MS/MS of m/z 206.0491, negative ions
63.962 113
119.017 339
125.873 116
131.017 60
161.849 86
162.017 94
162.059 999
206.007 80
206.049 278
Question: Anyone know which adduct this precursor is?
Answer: [M-H]-
Question: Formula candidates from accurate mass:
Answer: C10H10ClN3 (+0.2 ppm), C7H13NO4S (-0.7 ppm), C5H7F2N5O2 (-2.0 ppm), C6H11FN3O2P (-4.4 ppm); 5 CHNOPSFCl formulas within 5 ppm
Question: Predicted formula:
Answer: C7H13NO4S
Question: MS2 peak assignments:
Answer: 162.059 C6H12NO2S-, 131.017 C5H7O2S-, 119.017 C4H7O2S-, 63.962 O2S-
Question: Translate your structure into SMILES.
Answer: CN1CCS(=O)(=O)CC1CC(=O)O
Question: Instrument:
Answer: Orbitrap ID-X
Question: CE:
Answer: NCE 15
